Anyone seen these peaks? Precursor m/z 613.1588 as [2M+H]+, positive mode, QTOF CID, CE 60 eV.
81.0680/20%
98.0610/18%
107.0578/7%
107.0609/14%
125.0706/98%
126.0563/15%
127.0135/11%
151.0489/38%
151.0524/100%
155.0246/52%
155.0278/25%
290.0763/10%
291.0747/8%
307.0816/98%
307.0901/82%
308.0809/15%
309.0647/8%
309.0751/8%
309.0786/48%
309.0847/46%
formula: C15H15ClN2O3
smiles: COc1cccc(Cl)c1CC(=O)Nc1c[nH]c(=O)c(C)c1
